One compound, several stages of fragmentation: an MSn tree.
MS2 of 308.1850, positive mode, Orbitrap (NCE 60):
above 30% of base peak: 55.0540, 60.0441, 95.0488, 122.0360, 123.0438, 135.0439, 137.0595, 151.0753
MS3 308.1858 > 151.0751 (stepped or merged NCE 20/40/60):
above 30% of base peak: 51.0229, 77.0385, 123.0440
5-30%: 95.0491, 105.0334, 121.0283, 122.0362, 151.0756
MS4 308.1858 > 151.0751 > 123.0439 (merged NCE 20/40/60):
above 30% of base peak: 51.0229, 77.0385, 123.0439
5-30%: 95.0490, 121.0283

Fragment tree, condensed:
C17H26NO4+ -(C8H15NO2)-> C9H11O2+ -(C2H4)-> C7H7O2+
Ionized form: [M+H]+. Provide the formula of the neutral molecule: C17H25NO4. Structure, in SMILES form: CCOc1cc(CO)ccc1OCC(=O)NC1CCCCC1.
